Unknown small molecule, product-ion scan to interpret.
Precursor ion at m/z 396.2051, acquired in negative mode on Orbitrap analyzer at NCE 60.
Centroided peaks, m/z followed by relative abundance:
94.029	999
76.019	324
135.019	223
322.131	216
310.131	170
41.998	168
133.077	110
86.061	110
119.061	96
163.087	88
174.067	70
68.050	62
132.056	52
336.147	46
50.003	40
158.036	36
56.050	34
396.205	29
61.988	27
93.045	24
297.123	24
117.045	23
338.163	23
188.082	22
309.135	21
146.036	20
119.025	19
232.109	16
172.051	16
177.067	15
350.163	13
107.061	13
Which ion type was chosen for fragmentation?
[M-H]-
Proposed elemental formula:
C21H27N5O3
Canonical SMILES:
CC1CN(c2ccc(NC(=O)c3ccc(N4CCOCC4)nc3)cn2)CC(C)O1
